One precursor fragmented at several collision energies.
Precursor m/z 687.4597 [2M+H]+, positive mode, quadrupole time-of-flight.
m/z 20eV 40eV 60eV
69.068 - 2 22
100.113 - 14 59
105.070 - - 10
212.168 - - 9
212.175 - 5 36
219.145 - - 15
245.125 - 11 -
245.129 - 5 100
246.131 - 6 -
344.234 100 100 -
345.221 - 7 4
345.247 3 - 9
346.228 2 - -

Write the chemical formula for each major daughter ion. 344.234 C20H30N3O2+, 100.113 C6H14N+. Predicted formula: C20H29N3O2. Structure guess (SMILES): CN(CC1CCC1)C(=O)NC1CCN(C(=O)CCc2ccccc2)C1.
